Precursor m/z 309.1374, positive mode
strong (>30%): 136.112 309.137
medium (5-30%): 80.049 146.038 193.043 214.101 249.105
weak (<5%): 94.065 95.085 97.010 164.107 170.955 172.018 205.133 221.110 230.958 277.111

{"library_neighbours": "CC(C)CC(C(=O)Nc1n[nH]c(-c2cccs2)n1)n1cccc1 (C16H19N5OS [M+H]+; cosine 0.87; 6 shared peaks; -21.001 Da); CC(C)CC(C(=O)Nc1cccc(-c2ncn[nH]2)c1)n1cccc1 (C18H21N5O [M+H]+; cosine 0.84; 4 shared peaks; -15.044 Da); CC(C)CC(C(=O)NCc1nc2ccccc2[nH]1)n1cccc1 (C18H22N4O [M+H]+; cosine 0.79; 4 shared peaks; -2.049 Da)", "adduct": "[M+H]+", "neutral_mass": "308.1307", "formula": "C14H20N4O2S", "smiles": "COCc1nnc(NC(=O)C(CC(C)C)n2cccc2)s1", "instrument": "Orbitrap ID-X", "collision_energy": "NCE 20"}
